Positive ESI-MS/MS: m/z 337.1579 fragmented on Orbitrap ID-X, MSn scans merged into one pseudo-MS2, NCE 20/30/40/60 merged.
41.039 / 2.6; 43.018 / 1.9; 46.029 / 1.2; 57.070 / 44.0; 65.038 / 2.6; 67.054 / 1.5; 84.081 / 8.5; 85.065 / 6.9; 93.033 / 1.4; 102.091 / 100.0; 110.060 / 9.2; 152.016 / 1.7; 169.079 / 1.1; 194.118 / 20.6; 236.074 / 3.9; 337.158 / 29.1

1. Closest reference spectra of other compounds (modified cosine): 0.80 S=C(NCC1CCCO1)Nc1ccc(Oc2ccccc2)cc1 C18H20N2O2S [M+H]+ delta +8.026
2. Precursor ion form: [M+H]+
3. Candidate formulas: C17H24N2O3S (-0.4 ppm), C10H18F6N6 (+2.7 ppm), C17H27ClF2S (+4.8 ppm); 24 CHNOPSFCl formulas within 5 ppm
4. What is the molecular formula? C17H24N2O3S
5. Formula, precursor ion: C17H25N2O3S+
6. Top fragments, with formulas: 236.074 C12H14NO2S+, 194.118 C11H16NO2+, 110.060 C6H8NO+, 102.091 C5H12NO+, 85.065 C5H9O+, 84.081 C5H10N+, 57.070 C4H9+
7. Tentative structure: CC(C)(C)C(=O)NC(=S)Nc1ccc(OCC2CCCO2)cc1
